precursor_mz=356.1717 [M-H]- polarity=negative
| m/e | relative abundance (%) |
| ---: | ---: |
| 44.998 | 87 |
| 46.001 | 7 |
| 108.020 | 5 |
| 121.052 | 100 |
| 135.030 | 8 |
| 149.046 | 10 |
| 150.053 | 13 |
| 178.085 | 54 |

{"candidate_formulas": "C15H29F2NO4S (+1.2 ppm), C14H28FNO8 (-2.6 ppm), C18H23N5O3 (-3.1 ppm), C11H28N5O6P (+3.5 ppm), C15H33Cl2N3S (+4.9 ppm); 23 CHNOPSFCl formulas within 5 ppm", "formula": "C18H23N5O3", "precursor_ion": "C18H22N5O3-", "fragments": "178.085 C8H10N4O-; 150.053 C6H6N4O-; 149.046 C6H5N4O-; 135.030 C5H3N4O-", "smiles": "COc1ccc(NC(=O)Nc2cnc(OC)nc2N2CCCC2)c(C)c1", "instrument": "Orbitrap ID-X", "collision_energy": "NCE 60"}
